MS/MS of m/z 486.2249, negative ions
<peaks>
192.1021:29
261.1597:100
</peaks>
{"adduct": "[M+HCOO]-", "formula": "C24H31N3O5", "fragments": "261.1597 C15H21N2O2-; 192.1021 C11H14NO2-", "groups": "amide; methoxy; urea; benzene ring; piperidine", "name": "N1-(3,5-DIMETHOXYPHENYL)-N3-[(3-METHOXYPHENYL)METHYL]-3-METHYLPIPERIDINE-1,3-DICARBOXAMIDE", "smiles": "COc1cccc(CNC(=O)C2(C)CCCN(C(=O)Nc3cc(OC)cc(OC)c3)C2)c1", "instrument": "Orbitrap ID-X", "collision_energy": "60% (normalized)"}
